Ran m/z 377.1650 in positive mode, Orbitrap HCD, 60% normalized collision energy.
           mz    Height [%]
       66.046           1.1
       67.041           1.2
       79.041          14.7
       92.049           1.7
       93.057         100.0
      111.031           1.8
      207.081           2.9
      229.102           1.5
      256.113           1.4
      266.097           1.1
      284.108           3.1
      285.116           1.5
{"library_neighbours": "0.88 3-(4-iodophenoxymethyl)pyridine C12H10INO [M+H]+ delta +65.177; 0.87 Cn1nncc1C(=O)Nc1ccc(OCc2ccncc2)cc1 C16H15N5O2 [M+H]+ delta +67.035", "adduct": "[M+H]+", "candidate_formulas": "C26H20N2O (+0.4 ppm), C10H26ClFN8O2S (+1.4 ppm), C13H25ClN8OS (+4.4 ppm); 51 CHNOPSFCl formulas within 5 ppm", "formula": "C26H20N2O", "class": "Anthracenes", "smiles": "O=C1c2ccccc2C(Cc2ccncc2)(Cc2ccncc2)c2ccccc21"}
